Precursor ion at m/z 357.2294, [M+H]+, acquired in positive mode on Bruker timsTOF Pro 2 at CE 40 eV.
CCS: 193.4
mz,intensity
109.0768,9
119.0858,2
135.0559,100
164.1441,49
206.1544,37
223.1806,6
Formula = C20H28N4O2
Rdbe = 9
Groups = amide, urea, pyridine
Smiles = c1(C)cc(NC(=O)NCC2(NC(C)=O)C3CC4CC(C3)CC2C4)ccn1
